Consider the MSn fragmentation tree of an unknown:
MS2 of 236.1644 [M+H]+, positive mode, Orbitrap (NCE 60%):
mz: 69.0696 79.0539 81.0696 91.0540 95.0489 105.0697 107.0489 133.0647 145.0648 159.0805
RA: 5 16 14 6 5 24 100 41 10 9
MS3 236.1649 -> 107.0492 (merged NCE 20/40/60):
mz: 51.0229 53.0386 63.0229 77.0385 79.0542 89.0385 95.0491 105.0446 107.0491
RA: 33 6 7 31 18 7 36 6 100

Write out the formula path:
C14H22NO2+ -(C7H15NO)-> C7H7O+
1. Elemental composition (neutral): C14H21NO2
2. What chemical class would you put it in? Organic oxygen compounds > Organooxygen compounds > Alcohols and polyols
3. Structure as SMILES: NCC(c1ccc(O)cc1)C1(O)CCCCC1
